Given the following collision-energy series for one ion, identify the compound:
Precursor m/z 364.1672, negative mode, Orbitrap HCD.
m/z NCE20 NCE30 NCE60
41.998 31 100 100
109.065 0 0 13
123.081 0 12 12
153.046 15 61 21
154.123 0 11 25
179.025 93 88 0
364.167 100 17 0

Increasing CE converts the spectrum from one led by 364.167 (C18H23FN3O4-) to one led by 41.998 (CNO-).
1. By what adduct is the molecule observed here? [M-H]-
2. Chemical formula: C18H24FN3O4
3. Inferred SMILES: NC(=O)c1cc(NC(=O)N2CCOCC2C2CCCCC2O)ccc1F
